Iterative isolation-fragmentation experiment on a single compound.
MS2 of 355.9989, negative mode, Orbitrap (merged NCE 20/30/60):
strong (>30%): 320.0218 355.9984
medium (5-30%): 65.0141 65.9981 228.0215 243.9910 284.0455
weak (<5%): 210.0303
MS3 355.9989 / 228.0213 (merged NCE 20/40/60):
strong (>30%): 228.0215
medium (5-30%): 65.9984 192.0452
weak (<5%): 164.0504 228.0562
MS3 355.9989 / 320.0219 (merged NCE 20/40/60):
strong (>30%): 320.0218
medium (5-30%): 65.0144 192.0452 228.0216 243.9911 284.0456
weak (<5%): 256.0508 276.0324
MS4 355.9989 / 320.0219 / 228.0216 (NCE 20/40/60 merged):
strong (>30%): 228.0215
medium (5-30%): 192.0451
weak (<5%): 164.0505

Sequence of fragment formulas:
C17H8Cl2N3O2-, minus ClH gives C17H7ClN3O2-
ADDUCT	[M-H]-
FORMULA	C17H9Cl2N3O2
SMILES	N#CC(=C(O)c1ccc(Cl)cc1Cl)c1nc2ccccc2c(=O)[nH]1
NAME	Ciliobrevin A
